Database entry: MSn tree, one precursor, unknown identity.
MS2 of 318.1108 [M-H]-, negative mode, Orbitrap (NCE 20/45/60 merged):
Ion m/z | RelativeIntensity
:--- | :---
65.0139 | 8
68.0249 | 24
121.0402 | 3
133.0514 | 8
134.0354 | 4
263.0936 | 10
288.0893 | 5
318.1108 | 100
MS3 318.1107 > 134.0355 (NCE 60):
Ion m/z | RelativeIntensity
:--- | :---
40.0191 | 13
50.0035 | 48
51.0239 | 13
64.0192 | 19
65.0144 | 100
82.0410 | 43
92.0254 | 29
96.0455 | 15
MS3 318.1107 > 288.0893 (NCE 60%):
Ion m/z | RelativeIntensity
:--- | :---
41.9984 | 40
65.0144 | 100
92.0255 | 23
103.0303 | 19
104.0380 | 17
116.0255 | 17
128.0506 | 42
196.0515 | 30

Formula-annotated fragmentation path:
C16H12N7O- -(H2N2)-> C16H10N5O-
Formula	C16H13N7O
Smiles	O=C(Nc1ccnc2ccnn12)c1ccc(Cn2cncn2)cc1
